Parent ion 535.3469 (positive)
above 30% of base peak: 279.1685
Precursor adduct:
[2M+Na]+
If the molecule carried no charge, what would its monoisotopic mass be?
256.1787
Empirical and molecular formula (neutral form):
C13H24N2O3
MS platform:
Bruker timsTOF Pro 2
Which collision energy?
40 eV
CCS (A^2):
241.2
